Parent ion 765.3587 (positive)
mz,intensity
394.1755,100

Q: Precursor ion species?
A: [2M+Na]+
Q: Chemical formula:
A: C20H25N3O4
Q: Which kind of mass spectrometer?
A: Bruker timsTOF Pro 2
Q: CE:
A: 40 eV
Q: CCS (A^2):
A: 271.1
